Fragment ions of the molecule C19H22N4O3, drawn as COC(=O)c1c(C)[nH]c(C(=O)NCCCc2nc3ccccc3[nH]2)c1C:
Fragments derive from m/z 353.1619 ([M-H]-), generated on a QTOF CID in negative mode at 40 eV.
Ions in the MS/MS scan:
174.1035;1.00[C10H12N3-] 152.0712;0.42[C8H10NO2-] 137.0475;0.07 157.0757;0.06[C10H9N2-] 130.0555;0.05[C8H6N2-] 93.0585;0.05[C6H7N-]
CCS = 190.5
